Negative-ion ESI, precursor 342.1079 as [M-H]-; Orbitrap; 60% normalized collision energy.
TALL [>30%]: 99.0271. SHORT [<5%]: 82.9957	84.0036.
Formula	C18H18FN3OS
Groups	amide, benzene ring, thiazole, aryl fluoride
Name	N-(3-FLUORO-4-METHYLPHENYL)-4-(PROPAN-2-YL)-2-(1H-PYRROL-1-YL)-1,3-THIAZOLE-5-CARBOXAMIDE
Smiles	Cc1ccc(NC(=O)c2sc(-n3cccc3)nc2C(C)C)cc1F
